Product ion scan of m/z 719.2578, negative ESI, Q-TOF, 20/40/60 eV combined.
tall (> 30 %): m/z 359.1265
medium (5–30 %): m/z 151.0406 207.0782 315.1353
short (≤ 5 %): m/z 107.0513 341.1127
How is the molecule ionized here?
[2M-H]-
Suggest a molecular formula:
C18H20N2O6
Assigned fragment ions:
359.1265 C18H19N2O6-, 207.0782 C10H11N2O3-, 151.0406 C8H7O3-
Structural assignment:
C1(C(=O)O)CC=CCC1C(=O)Nc1ccc(N2CCOC2=O)c(OC)c1
